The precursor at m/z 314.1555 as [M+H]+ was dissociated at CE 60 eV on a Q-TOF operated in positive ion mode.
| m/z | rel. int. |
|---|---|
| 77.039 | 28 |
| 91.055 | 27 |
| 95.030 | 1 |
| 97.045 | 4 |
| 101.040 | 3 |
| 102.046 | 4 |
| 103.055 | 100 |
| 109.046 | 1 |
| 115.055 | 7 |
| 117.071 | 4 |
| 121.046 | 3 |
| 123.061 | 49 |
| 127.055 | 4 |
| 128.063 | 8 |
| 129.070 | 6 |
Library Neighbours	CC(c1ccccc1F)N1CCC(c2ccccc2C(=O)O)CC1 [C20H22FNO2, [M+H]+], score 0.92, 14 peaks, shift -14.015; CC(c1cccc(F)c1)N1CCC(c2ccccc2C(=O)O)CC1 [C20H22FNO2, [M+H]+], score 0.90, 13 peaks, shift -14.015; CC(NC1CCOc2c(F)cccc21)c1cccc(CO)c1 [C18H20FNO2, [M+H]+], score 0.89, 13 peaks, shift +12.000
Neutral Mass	313.1478
Formula	C19H20FNO2
Fragments	129.070 C10H9+; 127.055 C10H7+; 123.061 C8H8F+; 102.046 C8H6+; 97.045 C6H6F+
Smiles	CC(C(=O)N1CC(CO)(c2ccccc2)C1)c1ccccc1F
